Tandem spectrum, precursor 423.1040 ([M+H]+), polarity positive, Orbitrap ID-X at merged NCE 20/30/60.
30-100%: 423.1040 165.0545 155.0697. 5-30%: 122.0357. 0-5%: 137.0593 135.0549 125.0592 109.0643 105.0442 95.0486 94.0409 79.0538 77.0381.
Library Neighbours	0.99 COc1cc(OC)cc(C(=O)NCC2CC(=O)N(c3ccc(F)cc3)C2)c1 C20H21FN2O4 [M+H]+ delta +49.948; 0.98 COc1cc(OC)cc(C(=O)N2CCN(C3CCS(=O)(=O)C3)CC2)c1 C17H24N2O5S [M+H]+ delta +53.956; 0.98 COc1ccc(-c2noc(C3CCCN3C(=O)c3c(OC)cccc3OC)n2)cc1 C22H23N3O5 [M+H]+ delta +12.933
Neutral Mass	422.0970
Formula	C19H22N2O5S2
Precursor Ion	C19H23N2O5S2+
Fragments	165.0545 C9H9O3+; 137.0593 C8H9O2+; 125.0592 C7H9O2+; 122.0357 C7H6O2+; 95.0486 C6H7O+
Groups	amide; methoxy; sulfonamide; benzene ring; piperidine; pyrrolidine; thiophene
Smiles	COc1cc(OC)cc(C(=O)N2CC3CC2CC3NS(=O)(=O)c2cccs2)c1
